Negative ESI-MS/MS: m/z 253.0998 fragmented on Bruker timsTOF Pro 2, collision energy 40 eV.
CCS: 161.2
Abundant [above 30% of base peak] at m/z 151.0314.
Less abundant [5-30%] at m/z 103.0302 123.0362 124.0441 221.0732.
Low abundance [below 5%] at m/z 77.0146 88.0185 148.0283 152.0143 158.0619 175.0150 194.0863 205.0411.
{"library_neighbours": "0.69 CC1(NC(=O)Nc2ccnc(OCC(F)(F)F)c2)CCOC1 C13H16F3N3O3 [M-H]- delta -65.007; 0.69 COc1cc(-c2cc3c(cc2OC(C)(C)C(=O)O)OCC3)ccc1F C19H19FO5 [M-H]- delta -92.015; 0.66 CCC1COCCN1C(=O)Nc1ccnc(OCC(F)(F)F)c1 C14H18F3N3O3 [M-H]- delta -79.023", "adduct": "[M-H]-", "formula": "C12H15FN2O3", "neutral_losses": "CH4O (methanol) to 221.0732", "rdbe": "6", "smiles": "COC(=O)Nc1ccc(NC(=O)C(C)C)cc1F", "name": "methyl N-[2-fluoro-4-(2-methylpropanamido)phenyl]carbamate"}
